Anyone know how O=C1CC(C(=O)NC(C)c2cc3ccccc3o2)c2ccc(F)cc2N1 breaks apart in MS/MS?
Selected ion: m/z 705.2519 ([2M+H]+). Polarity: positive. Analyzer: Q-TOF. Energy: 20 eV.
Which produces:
353.130:100 145.065:35 235.087:15 146.060:2
Ion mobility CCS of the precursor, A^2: 247.1
